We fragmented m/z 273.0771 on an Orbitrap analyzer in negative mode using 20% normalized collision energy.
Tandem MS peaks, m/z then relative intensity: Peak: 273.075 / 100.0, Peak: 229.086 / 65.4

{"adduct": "[M-H]-", "neutral_mass": "274.0841", "candidate_formulas": "C11H10F4N4 (+0.8 ppm), C15H14O5 (+0.9 ppm), C8H14N6O3S (-1.6 ppm), C10H17F3O3S (-2.5 ppm), C7H18N2O7S (+3.3 ppm); 18 CHNOPSFCl formulas within 5 ppm", "formula": "C15H14O5", "name": "10-deoxygerfelin", "smiles": "Cc1cc(O)cc(Oc2cc(C)c(C(=O)O)c(O)c2)c1", "reported_from": "Aspergillus fumigatus"}
